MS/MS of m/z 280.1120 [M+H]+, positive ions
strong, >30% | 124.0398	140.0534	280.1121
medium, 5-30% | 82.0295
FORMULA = C13H17N3O2S
PRECURSOR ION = C13H18N3O2S+
FRAGMENTS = 140.0534 C7H10NS+; 124.0398 C6H6NO2+; 82.0295 C4H4NO+
SMILES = Cc1noc(C)c1C(=O)NCc1nc(C(C)C)cs1
NAME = 3,5-dimethyl-N-{[4-(propan-2-yl)-1,3-thiazol-2-yl]methyl}-1,2-oxazole-4-carboxamide
INSTRUMENT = Bruker timsTOF Pro 2
COLLISION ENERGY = 20 eV
CCS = 166.3
